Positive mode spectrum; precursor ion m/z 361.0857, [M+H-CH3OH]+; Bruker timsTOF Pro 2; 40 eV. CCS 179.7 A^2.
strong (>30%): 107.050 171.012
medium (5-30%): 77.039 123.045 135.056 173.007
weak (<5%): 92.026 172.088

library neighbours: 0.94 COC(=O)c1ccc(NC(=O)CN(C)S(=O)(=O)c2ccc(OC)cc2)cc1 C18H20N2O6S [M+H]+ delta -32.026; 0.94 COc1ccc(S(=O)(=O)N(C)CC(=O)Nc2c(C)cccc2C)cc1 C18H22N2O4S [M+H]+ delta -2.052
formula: C18H20N2O6S
rdbe: 10
smiles: COC(=O)c1ccccc1NC(=O)CN(C)S(=O)(=O)c1ccc(OC)cc1
